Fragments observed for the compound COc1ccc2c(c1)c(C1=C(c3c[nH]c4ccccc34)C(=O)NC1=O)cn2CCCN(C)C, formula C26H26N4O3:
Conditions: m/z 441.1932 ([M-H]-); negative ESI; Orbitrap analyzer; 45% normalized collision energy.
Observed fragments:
"m/z","Rel. Int.","Ion"
"116.0505","14","C8H6N-"
"339.0638","32","C20H9N3O3-"
"340.0716","100","C20H10N3O3-"
"354.0870","21","C21H12N3O3-"
"355.0949","80","C21H13N3O3-"
"425.1610","20","C25H21N4O3-"
"426.1685","59","C25H22N4O3-"
"441.1921","55","C26H25N4O3-"
